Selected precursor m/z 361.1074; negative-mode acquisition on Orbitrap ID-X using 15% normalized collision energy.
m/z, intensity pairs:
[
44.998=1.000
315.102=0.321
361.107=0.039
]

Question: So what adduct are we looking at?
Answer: [M+HCOO]-
Question: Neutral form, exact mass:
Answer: 316.1091
Question: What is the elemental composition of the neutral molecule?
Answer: C16H17ClN4O
Question: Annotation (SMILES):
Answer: c1cc(Cl)ccc1CNC(=O)NC1CN(c2ccccn2)C1
Question: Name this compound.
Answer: 1-[(4-chlorophenyl)methyl]-3-[1-(pyridin-2-yl)azetidin-3-yl]urea
